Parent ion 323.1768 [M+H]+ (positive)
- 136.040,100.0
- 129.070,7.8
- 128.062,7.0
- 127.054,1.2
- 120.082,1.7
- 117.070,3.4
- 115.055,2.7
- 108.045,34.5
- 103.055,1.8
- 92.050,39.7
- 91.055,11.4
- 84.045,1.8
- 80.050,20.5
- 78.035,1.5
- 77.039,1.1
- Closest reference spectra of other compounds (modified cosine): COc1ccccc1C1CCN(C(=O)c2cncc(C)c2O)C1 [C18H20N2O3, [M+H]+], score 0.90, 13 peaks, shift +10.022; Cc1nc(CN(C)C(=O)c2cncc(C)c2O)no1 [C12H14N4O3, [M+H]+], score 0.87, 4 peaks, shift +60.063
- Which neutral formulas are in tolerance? C17H23FN2O3 (+0.8 ppm), C20H22N2O2 (+4.3 ppm), C25H22 (-8.2 ppm), C13H19FN8O (+9.1 ppm); 27 CHNOPSFCl formulas within 10 ppm
- Elemental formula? C20H22N2O2
- Is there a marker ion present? 91.055 = benzyl/tropylium
- double_bond_equivalents: 11
- What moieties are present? amide, benzene ring, pyridine, pyrrolidine
- Annotation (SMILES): Cc1cncc(C(=O)N2CC(c3ccccc3)C3(CCC3)C2)c1O
- Which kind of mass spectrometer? Bruker timsTOF Pro 2
- Collision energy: 60 eV
- CCS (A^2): 182.7
